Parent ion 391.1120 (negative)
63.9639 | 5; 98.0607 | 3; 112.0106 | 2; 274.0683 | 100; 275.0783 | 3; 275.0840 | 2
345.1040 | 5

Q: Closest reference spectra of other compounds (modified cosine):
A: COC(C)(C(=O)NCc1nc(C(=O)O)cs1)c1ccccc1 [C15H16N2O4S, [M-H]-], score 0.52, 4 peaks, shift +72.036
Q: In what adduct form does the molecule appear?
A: [M+HCOO]-
Q: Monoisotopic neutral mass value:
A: 346.1133
Q: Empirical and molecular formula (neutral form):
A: C13H22N4O3S2
Q: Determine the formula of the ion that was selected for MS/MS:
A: C14H23N4O5S2-
Q: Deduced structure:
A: Cc1csc(N2CCN(CCS(=O)(=O)CCC(N)=O)CC2)n1
Q: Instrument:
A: Bruker timsTOF Pro 2
Q: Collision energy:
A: 20/40/60 eV combined
Q: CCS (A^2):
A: 193.1
